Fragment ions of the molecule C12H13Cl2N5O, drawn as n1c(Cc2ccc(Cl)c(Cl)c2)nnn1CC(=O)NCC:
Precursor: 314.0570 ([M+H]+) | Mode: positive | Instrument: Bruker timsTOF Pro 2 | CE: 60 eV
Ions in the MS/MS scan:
>30%: 123.0002 [C7H4Cl+], 158.9769 [C7H5Cl2+]
5-30%: 86.0597 [C4H8NO+], 89.0390 [C7H5+], 99.0009, 124.0071 [C7H5Cl+], 132.9610, 151.0189
<5%: 84.0813, 184.9789
